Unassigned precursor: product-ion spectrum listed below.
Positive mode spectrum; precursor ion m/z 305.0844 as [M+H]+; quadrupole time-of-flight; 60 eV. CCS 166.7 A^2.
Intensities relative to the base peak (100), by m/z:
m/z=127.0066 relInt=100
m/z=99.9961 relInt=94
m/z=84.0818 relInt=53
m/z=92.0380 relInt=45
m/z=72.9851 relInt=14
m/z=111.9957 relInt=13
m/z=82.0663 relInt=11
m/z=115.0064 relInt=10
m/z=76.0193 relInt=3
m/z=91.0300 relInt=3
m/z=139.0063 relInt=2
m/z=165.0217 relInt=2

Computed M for [M+H]+: 305.0844 - 1.0073 = 304.0771
Of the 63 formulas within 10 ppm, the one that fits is C11H17ClN4O2S (+3.4 ppm, RDBE 5).
Formulas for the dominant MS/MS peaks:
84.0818 C5H10N+, loss of C6H8ClN3O2S; tetrahydropyridinium (piperidine type)
82.0663 C5H8N+, loss of C6H10ClN3O2S
Here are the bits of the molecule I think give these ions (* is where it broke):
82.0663 *C1CCCN(*)C1
Result: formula C11H17ClN4O2S, SMILES CNC1CCCN(S(=O)(=O)c2cc(Cl)cnc2N)C1
